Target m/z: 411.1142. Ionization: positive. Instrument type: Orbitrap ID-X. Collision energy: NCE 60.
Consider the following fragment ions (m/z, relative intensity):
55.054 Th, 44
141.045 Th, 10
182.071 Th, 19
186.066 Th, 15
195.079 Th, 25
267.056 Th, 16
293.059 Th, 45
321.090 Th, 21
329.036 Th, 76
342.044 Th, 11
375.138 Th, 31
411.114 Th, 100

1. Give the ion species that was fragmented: [M+H]+
2. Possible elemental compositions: C22H20Cl2N4 (+1.0 ppm), C17H25ClFO6P (+1.9 ppm), C16H21ClF2N2O6 (+3.2 ppm); 111 CHNOPSFCl formulas within 5 ppm
3. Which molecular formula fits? C22H20Cl2N4
4. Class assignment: Quinolines and derivatives / Imidazoquinolines
5. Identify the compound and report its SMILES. c1cc(Cl)c(Cl)cc1Nc1nc2ccccc2c2nc(C3CCCCC3)[nH]c12
